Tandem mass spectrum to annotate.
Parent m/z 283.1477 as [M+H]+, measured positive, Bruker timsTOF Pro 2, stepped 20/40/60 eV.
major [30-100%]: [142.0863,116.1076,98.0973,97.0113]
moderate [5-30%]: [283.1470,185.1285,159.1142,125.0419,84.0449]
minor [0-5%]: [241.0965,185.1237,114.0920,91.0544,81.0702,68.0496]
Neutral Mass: 282.1402
Formula: C14H22N2O2S
Smiles: CC(Cc1ccsc1)NC(=O)N1CC(C)OC(C)C1
